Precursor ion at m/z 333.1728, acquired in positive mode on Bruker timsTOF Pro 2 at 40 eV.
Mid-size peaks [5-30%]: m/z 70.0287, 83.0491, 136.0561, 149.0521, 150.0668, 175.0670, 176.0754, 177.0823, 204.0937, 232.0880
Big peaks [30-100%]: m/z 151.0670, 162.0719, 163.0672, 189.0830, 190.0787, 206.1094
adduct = [M+H]+
formula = C17H21FN4O2
smiles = N#Cc1c(F)cccc1N1CCN(C(=O)NCC2CCCO2)CC1
